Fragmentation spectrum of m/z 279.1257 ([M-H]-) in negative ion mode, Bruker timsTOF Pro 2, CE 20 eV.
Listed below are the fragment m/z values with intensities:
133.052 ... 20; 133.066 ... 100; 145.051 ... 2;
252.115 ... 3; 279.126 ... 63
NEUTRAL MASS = 280.1324
FORMULA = C16H16N4O
NEUTRAL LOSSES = CHN (hydrogen cyanide) to 252.115
RDBE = 11
GROUPS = phenol, nitrile, benzene ring
SMILES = Cc1cnc(N2CCc3cc(O)c(C)cc3C2)c(C#N)n1
NAME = 3-(6-hydroxy-7-methyl-1,2,3,4-tetrahydroisoquinolin-2-yl)-6-methylpyrazine-2-carbonitrile
